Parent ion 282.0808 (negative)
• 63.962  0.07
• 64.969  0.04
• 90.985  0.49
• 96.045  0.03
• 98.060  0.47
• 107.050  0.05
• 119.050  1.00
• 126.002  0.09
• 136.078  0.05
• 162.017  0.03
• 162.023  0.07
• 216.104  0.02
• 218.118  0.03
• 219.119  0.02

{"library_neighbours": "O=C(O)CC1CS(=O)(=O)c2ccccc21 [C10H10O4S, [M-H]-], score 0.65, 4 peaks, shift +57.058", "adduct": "[M-H]-", "formula": "C13H17NO4S", "precursor_ion": "C13H16NO4S-", "fragments": "162.023 C5H8NO3S-; 119.050 C8H7O-; 98.060 C5H8NO-; 90.985 C2H3O2S-; 63.962 O2S-", "rdbe": "6", "smiles": "O=C(NCCc1ccccc1O)C1CCS(=O)(=O)C1", "instrument": "Bruker timsTOF Pro 2", "collision_energy": "40 eV", "ccs": "244.2"}
